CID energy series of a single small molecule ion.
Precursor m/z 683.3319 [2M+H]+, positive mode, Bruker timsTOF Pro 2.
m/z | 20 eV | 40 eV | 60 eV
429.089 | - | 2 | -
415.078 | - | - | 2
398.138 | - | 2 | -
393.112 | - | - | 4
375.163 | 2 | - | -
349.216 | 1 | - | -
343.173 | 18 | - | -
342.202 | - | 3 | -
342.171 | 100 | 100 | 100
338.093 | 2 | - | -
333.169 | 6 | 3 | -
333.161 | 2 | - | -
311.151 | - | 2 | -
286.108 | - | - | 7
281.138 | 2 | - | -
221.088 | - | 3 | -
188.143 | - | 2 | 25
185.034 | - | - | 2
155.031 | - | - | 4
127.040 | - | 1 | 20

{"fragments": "342.171 C20H24NO4+; 188.143 C13H18N+; 127.040 C6H7O3+", "formula": "C20H23NO4", "smiles": "COc1coc(C(=O)N2CCc3ccc(C(C)(C)C)cc3C2)cc1=O"}
